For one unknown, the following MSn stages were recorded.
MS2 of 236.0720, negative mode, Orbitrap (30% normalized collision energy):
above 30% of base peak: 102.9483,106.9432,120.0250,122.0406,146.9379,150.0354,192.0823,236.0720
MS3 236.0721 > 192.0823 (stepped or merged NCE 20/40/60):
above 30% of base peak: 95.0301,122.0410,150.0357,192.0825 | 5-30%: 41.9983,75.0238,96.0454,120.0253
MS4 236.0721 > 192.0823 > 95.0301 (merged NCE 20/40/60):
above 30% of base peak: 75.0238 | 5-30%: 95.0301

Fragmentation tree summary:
C12H11FNO3- -(CO2)-> C11H11FNO- -(C5H7NO)-> C6H4F-
ADDUCT: [M-H]-
FORMULA: C12H12FNO3
SMILES: c1cc(F)cc(CN2CC(C(=O)O)CC2=O)c1
